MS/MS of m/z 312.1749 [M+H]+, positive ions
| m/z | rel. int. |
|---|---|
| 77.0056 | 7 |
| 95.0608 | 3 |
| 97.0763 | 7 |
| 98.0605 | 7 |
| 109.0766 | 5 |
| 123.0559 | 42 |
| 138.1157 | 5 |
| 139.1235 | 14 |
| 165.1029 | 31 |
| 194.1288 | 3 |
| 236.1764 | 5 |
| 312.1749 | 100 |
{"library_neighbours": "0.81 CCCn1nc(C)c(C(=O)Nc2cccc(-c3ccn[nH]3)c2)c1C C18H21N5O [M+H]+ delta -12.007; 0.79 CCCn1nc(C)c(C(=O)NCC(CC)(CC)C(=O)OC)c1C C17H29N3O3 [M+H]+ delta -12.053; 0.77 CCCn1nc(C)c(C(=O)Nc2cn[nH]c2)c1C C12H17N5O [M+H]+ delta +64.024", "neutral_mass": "311.1667", "formula": "C15H25N3O2S", "fragments": "165.1029 C9H13N2O+, 139.1235 C8H15N2+, 123.0559 C6H7N2O+", "smiles": "n1c(C)c(C(=O)N2CCS(=O)C(C)(C)C2)c(C)n1CCC", "instrument": "Bruker timsTOF Pro 2", "collision_energy": "20/40/60 eV combined", "ccs": "174.9"}
